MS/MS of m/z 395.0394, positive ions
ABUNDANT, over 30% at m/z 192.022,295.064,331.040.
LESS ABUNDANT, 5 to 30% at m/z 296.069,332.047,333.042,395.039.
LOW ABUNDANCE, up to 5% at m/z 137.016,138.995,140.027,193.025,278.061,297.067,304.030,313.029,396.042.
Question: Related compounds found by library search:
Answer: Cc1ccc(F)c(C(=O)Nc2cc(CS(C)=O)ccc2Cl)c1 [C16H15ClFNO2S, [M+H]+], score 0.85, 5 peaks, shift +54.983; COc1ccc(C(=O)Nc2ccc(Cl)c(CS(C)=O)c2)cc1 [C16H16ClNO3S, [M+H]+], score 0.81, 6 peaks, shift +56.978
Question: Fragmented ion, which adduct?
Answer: [M+H]+
Question: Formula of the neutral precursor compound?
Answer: C18H16Cl2N2O2S
Question: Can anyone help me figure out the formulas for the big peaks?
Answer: 331.040 C17H13Cl2N2O+, 192.022 C10H7ClNO+
Question: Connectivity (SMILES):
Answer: CS(=O)Cc1ccc(Cl)c(NCc2ncc(-c3cccc(Cl)c3)o2)c1
Question: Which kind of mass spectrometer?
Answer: Bruker timsTOF Pro 2
Question: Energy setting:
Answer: 20 eV
Question: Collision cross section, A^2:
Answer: 188.8
